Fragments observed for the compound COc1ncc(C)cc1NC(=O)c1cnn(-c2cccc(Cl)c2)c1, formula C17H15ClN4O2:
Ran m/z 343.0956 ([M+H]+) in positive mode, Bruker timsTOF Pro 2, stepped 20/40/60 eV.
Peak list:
Low abundance, 0-5%: 138.0113,177.0224,178.0075. Less abundant, 5-30%: 111.0005,142.0534,150.0114. Abundant, 30-100%: 205.0175,343.0974.
CCS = 190.5
